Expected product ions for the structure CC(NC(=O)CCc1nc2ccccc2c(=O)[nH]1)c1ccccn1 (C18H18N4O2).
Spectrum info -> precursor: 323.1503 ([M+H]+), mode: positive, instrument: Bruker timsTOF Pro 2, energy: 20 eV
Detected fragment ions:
| mz | rel. int. | ion |
| ----- | ----- | ----- |
| 106.065 | 0.22 | C7H8N+ |
| 123.092 | 0.96 | C7H11N2+ |
| 145.076 | 0.03 | C9H9N2+ |
| 201.066 | 1.00 | C11H9N2O2+ |
| 305.140 | 0.07 | C18H17N4O+ |
| 323.150 | 0.17 | C18H19N4O2+ |
CCS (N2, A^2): 174.4
